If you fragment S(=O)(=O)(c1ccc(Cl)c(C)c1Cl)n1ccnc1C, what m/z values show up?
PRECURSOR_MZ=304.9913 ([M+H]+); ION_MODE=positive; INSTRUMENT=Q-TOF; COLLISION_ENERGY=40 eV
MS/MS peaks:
strong (>30%): 158.977 [C7H5Cl2+]
medium (5-30%): 123.000 [C7H4Cl+] 174.972
weak (<5%): 99.000 111.000 [C6H4Cl+] 132.961 146.977 [C6H5Cl2+]
